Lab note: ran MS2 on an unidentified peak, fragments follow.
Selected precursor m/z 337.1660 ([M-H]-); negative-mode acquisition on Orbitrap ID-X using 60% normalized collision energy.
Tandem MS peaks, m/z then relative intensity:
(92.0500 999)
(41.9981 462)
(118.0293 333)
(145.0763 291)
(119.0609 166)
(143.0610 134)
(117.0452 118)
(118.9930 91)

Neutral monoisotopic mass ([M-H]-): 337.1660 + 1.0073 = 338.1733 Da
For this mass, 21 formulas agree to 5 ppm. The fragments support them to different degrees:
C14H23ClN8 -0.4 ppm, 66%
C12H19FN10O +1.6 ppm, 97%
C19H22N4O2 -3.0 ppm, 97%
C10H24FN8O2P -3.3 ppm, 68%
C15H18N10 +5.0 ppm, 66%
Result: C19H22N4O2 (-3.0 ppm, RDBE 11). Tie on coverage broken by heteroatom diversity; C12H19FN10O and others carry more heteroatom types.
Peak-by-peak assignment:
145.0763 C9H9N2-, loss of C10H12N2O2
119.0609 C7H7N2-, loss of C12H14N2O2
118.0293 C7H4NO-, loss of C12H17N3O
92.0500 C6H6N-, loss of C13H15N3O2
41.9981 CNO-, loss of C18H21N3O; cyanate
Final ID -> n1cccc(C2CCCN2C(=O)Nc2ccc(C(=O)NCC)cc2)c1 | C19H22N4O2
